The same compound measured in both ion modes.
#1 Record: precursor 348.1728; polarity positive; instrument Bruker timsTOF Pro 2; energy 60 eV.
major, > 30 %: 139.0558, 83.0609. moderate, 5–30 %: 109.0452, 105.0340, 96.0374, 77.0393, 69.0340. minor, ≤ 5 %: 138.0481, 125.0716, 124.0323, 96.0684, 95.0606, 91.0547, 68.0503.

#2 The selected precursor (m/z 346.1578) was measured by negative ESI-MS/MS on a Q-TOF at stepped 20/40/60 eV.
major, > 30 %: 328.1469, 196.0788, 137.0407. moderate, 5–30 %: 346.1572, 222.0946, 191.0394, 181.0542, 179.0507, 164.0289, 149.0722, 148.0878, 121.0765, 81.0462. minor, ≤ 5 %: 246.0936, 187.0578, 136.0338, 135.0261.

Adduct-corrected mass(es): 347.1655 from 348.1728 as [M+H]+, 347.1651 from 346.1578 as [M-H]-.
- Which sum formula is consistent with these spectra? C18H22FN3O3
- Key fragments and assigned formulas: from the [M-H]- precursor, 328.1469 C18H19FN3O2-, 196.0788 C10H11FNO2-, 149.0722 C8H9N2O-, 148.0878 C8H10N3-, 137.0407 C8H6FO-
- Inferred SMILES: COc1ccc(CCC(=O)NC2CC(O)C2n2cc(C)cn2)cc1F
